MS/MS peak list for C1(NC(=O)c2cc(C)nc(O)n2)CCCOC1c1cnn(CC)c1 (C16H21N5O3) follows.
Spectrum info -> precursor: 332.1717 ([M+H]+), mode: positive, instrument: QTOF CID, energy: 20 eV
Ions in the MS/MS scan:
(179.118,100) (332.172,8) (236.103,7) (86.060,5) (287.150,4) (109.076,4) (208.108,3) (154.062,3)
Ion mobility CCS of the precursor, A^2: 176.3
